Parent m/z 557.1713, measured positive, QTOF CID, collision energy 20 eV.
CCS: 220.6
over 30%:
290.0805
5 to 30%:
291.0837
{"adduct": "[2M+Na]+", "neutral_mass": "267.0907", "formula": "C13H14FNO4", "precursor_ion": "C26H28F2N2NaO8+"}
